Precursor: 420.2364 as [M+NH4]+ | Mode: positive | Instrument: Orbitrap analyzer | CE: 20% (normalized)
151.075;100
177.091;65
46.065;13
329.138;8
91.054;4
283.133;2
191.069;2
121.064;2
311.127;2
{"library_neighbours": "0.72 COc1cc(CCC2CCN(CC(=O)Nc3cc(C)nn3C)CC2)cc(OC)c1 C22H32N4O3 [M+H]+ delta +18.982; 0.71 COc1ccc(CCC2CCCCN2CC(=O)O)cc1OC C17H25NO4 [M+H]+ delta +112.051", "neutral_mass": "402.2042", "formula": "C23H30O6", "fragments": "329.138 C19H21O5+; 177.091 C11H13O2+; 151.075 C9H11O2+; 91.054 C7H7+", "rdbe": "9", "smiles": "COc1ccc(CCC(O)c2cccc(OCC(=O)OC(C)(C)C)c2)cc1OC"}
